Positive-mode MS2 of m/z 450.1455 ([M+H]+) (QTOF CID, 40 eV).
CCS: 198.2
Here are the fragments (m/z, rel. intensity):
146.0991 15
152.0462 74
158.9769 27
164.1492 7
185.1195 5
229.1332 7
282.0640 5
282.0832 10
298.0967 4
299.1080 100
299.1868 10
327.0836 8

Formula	C21H25Cl2N5O2
Smiles	O=C(NCc1nccc(=O)[nH]1)N1CCCC2(CCN(Cc3ccc(Cl)c(Cl)c3)C2)C1
